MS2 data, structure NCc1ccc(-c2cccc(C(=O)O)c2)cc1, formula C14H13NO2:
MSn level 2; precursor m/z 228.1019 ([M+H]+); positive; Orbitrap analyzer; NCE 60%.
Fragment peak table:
115.0544 | 2% / 128.0622 | 5% / 141.0701 | 4% / 152.0623 | 46% "C12H8+" / 165.0701 | 100% "C13H9+"
166.0780 | 16% "C13H10+" / 169.0652 | 3% "C12H9O+" / 211.0758 | 16% "C14H11O2+"
